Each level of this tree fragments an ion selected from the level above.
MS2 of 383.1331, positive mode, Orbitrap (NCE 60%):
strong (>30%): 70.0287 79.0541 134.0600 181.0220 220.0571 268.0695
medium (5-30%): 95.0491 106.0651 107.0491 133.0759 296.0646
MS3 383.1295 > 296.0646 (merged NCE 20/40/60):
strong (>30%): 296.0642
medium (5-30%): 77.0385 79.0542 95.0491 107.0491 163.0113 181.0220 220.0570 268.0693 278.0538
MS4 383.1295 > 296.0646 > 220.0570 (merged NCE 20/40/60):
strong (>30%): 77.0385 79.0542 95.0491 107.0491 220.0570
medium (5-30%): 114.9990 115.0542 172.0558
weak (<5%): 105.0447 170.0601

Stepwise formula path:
C17H18F3N4O3+ -(C4H9NO)-> C13H9F3N3O2+
Precursor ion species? [M+H]+. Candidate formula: C17H17F3N4O3. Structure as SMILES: Cc1c(NC(=O)c2cc(C(F)(F)F)[nH]n2)cccc1C(=O)N1CCOCC1.
